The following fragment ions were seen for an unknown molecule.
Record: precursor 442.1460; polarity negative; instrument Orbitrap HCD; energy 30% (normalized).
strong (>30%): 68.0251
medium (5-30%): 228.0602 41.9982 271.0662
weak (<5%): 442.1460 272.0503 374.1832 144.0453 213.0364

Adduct [M-H]- -> M = 442.1460 + 1.0073 = 443.1533 Da
Taking C23H21N7OS from the 102 candidates at 5 ppm (+1.0 ppm error, RDBE 17).
Fragments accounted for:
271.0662 C13H11N4OS-, loss of C10H9N3
228.0602 C12H10N3S-, loss of C11H10N4O
68.0251 C2H2N3-, loss of C21H18N4OS
41.9982 CNO-, loss of C22H20N6S; cyanate
Product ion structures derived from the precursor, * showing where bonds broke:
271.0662 *NC(=O)c1cc(-c2cccs2)nc2c1c(C)nn2C
228.0602 *c1cc(-c2cccs2)nc2c1c(C)nn2C
68.0251 *n1cncn1
The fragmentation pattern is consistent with O=C(NCc1ccccc1Cn1cncn1)c1cc(-c2cccs2)nc2c1c(C)nn2C, formula C23H21N7OS.
